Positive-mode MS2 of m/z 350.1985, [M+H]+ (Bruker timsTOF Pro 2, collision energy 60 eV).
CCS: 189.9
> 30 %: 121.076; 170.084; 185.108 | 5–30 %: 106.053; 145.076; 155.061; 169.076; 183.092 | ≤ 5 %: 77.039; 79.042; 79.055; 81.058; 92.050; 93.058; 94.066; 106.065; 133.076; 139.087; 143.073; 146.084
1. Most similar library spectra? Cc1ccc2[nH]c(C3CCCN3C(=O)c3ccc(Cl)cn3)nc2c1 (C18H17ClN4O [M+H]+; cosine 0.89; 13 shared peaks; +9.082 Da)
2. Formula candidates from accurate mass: C14H28ClF4N3 (+1.2 ppm), C19H28ClN3O (-2.5 ppm), C20H23N5O (+2.8 ppm), C12H27F4N5S (-3.2 ppm), C13H28N5O4P (+9.5 ppm); 27 CHNOPSFCl formulas within 10 ppm
3. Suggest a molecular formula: C20H23N5O
4. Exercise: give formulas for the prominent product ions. 185.108 C12H13N2+, 183.092 C12H11N2+, 170.084 C11H10N2+, 169.076 C11H9N2+, 121.076 C7H9N2+
5. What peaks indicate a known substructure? 77.039 = phenyl
6. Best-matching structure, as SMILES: Cc1ccc2[nH]c(C3CCCN3C(=O)c3cc(N(C)C)ccn3)nc2c1
